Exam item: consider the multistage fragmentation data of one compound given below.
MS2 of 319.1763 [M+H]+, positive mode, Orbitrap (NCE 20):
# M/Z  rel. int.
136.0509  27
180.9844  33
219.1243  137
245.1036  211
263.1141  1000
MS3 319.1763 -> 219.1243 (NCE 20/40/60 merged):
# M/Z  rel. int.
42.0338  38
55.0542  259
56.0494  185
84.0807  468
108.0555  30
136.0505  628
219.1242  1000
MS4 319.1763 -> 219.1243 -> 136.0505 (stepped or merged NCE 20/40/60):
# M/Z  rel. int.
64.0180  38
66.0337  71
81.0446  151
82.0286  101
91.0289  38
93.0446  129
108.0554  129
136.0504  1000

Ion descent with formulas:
C16H23N4O3+ -(C5H8O2)-> C11H15N4O+ -(C5H9N)-> C6H6N3O+
{"formula": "C16H22N4O3", "smiles": "CC(C)(C)OC(=O)N1CCC(n2c(=O)[nH]c3ncccc32)CC1"}
